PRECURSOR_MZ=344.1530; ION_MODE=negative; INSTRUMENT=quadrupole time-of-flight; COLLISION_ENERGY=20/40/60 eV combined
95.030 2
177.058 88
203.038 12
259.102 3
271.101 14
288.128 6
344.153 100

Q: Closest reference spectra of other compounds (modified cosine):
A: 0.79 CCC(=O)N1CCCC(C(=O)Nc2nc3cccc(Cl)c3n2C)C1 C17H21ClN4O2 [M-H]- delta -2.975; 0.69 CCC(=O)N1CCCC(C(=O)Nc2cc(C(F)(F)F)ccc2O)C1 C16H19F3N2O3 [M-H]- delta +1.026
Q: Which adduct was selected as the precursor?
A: [M-H]-
Q: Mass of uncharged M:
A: 345.1601
Q: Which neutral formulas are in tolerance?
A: C17H20FN5O2 (+0.5 ppm), C10H28N5O4PS (+0.9 ppm), C20H19N5O (+3.8 ppm), C9H27N7O3S2 (-4.1 ppm), C11H27N3O7S (+9.6 ppm); 47 CHNOPSFCl formulas within 10 ppm
Q: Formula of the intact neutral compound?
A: C17H20FN5O2
Q: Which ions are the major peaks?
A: 271.101 C14H12FN4O-; 203.038 C9H4FN4O-; 177.058 C8H6FN4-
Q: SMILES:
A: CCC(=O)N1CCCC(C(=O)Nc2nc(-c3ccccc3F)n[nH]2)C1
